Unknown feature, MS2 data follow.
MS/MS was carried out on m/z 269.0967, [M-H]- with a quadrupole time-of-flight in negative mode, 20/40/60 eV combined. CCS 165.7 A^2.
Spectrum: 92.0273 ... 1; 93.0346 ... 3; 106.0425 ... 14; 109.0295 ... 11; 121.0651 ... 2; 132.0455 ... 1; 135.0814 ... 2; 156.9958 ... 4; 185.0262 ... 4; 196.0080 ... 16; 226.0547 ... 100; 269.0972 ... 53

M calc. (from [M-H]-): 269.0967 + 1.0073 = 270.1040 Da
Exam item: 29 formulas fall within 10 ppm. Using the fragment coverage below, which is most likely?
C10H12F2N6O -0.3 ppm, 76%
C12H18N2O3S +0.6 ppm, 93%
C10H20F2N2S2 +1.4 ppm, 76%
C12H16ClFN4 -2.9 ppm, 74%
C12H15FN2O4 +8.9 ppm, 22%
Only C12H18N2O3S explains m/z 196.0080, assigning it to C8H6NO3S-; C10H12F2N6O does not.
Preferred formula C12H18N2O3S -- +0.6 ppm, RDBE 5, strongest fragment support.
Given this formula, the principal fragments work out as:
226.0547 C10H12NO3S-, loss of C2H5N
196.0080 C8H6NO3S-, loss of C4H11N
185.0262 C8H9O3S-, loss of C4H8N2
156.9958 C6H5O3S-, loss of C6H12N2
106.0425 C7H6O-, loss of C5H11N2O2S
Give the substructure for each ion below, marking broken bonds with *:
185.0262 *S(=O)(=O)c1cccc(OCC)c1
156.9958 *Oc1cccc(S(*)(=O)=O)c1
106.0425 *COc1cccc(*)c1
Record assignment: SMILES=CCOc1cccc(S(=O)(=O)NC2CC(N)C2)c1; formula=C12H18N2O3S
